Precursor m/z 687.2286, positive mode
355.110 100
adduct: [2M+Na]+
formula: C17H20N2O3S
instrument: Bruker timsTOF Pro 2
collision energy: 20 eV
ccs: 260.5
